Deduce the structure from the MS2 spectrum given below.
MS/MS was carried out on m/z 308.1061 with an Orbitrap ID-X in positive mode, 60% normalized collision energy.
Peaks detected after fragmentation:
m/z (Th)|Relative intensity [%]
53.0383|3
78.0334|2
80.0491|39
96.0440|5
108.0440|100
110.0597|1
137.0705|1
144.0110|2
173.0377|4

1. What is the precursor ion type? [M+H]+
2. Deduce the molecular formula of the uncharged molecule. C14H17N3O3S
3. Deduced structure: CCOc1ncccc1CN(C)S(=O)(=O)c1cccnc1
4. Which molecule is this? N-[(2-ETHOXYPYRIDIN-3-YL)METHYL]-N-METHYLPYRIDINE-3-SULFONAMIDE
